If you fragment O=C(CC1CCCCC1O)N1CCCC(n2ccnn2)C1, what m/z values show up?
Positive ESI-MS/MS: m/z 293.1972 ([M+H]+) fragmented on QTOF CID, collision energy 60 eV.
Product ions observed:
67.0545, 8 "C5H7+" / 77.0387, 6 "C6H5+" / 79.0543, 17 "C6H7+" / 81.0700, 24 "C6H9+" / 84.0810, 100 "C5H10N+" / 95.0860, 17 "C7H11+" / 108.0446, 5 "C6H6NO+" / 164.1072, 11 "C10H14NO+"
